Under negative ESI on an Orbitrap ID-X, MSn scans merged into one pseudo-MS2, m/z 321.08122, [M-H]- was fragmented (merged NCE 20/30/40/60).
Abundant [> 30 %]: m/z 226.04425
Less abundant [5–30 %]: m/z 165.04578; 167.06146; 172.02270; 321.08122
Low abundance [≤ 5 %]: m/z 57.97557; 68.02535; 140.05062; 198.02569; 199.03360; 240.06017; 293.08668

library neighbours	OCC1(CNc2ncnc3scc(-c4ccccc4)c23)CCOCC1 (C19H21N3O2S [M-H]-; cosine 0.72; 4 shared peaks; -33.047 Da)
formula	C17H14N4OS
fragments	226.04425 C12H8N3S-
smiles	Cc1ocnc1CNc1ncnc2sc(-c3ccccc3)cc12
